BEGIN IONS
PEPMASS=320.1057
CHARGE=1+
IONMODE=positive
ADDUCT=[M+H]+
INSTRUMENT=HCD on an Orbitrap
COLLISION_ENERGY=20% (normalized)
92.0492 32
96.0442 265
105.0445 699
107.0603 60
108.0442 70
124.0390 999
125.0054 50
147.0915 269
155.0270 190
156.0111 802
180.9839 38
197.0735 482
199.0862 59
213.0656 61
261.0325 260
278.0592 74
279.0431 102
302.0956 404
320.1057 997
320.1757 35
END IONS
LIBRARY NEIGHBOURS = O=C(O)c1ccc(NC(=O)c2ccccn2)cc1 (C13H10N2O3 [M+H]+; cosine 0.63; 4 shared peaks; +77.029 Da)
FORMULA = C15H17N3O3S
RDBE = 9
GROUPS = amide, sulfonamide, benzene ring, pyridine
SMILES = CC(C)NS(=O)(=O)c1ccc(NC(=O)c2ccccn2)cc1
